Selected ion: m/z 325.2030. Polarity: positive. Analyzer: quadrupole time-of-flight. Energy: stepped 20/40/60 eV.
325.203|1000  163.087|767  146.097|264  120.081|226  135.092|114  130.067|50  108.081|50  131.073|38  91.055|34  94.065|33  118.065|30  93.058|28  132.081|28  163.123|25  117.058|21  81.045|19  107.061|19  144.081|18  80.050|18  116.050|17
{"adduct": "[M+H]+", "formula": "C19H24N4O", "fragments": "163.087 C9H11N2O+; 146.097 C10H12N+; 135.092 C8H11N2+; 130.067 C9H8N+; 120.081 C8H10N+", "smiles": "O=C(c1n[nH]c2c1CCCCC2)N1CCCC(c2ccncc2)C1"}
